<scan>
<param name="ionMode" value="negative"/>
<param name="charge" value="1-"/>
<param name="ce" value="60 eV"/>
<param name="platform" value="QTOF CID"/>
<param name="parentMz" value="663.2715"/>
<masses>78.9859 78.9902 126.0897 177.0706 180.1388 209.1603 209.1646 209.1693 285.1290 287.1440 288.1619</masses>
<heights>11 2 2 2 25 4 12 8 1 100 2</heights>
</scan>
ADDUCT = [2M-H]-
NEUTRAL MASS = 332.1406
FORMULA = C14H24N2O5S
FRAGMENTS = 209.1646 C12H21N2O-; 180.1388 C11H18NO-; 78.9859 CH3O2S-
RDBE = 4
SMILES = CS(=O)(=O)N1CCC(NC(=O)C2(C(=O)O)CCCCC2)CC1
